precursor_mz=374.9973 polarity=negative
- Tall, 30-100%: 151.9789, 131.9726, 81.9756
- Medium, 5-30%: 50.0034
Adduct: [M+Cl]-
Neutral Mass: 340.0276
Formula: C10H11F3N4O2S2
Smiles: c1(CNS(=O)(=O)c2c(C)cnn2C)nc(C(F)(F)F)cs1
Instrument: Orbitrap ID-X
Collision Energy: 60% (normalized)
